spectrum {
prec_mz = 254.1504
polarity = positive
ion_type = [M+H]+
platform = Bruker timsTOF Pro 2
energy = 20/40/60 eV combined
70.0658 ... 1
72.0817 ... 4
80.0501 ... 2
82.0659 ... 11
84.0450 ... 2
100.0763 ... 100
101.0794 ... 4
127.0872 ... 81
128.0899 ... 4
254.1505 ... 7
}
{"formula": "C12H19N3O3", "smiles": "Cc1cc(CN(C)C(=O)C2NCCOC2C)no1"}
